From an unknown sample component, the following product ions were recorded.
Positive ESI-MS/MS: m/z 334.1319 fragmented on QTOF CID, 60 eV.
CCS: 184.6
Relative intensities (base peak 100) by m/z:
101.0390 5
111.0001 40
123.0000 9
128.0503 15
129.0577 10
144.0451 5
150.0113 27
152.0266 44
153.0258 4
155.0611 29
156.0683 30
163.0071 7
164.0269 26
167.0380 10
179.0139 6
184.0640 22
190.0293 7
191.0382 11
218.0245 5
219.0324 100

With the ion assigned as [M+H]+, the free molecule has mass 334.1319 - 1.0073 = 333.1246.
Accurate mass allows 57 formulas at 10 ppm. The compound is C17H20ClN3O2 (+0.7 ppm, 9 rings plus double bonds).
Can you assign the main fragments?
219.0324 C11H8ClN2O+, loss of C6H13NO
191.0382 C10H8ClN2+, loss of C7H13NO2
156.0683 C10H8N2+, loss of C7H13ClNO2
155.0611 C10H7N2+, loss of C7H14ClNO2
111.0001 C6H4Cl+, loss of C11H17N3O2
Substructures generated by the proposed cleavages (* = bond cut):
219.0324 *C(=O)c1cnn(-c2cccc(Cl)c2)c1C
191.0382 *c1cnn(-c2cccc(Cl)c2)c1C
156.0683 *c1cccc(-n2ncc(*)c2C)c1
155.0611 *c1cccc(-n2ncc(*)c2C)c1
Assigned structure Cc1c(C(=O)NCC2CCCOC2)cnn1-c1cccc(Cl)c1; molecular formula C17H20ClN3O2.
